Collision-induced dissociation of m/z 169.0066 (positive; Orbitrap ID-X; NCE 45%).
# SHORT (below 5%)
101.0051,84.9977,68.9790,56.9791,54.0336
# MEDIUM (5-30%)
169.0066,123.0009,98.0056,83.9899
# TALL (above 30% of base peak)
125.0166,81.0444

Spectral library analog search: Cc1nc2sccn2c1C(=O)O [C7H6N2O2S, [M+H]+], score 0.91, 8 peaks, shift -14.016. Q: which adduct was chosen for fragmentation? [M+H]+. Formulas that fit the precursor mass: C6H4N2O2S (-0.1 ppm), C5H6ClFO3 (+2.2 ppm), C4H6FO4P (+3.3 ppm). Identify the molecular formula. C6H4N2O2S. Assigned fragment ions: 125.0166 C5H5N2S+; 123.0009 C5H3N2S+. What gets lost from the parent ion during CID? CO2 (carbon dioxide) to 125.0166; CH2O2 (formic acid (or H2O + CO)) to 123.0009. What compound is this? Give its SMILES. O=C(O)c1cn2ccnc2s1. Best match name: IMIDAZO[2,1-B]THIAZOLE-2-CARBOXYLIC ACID.
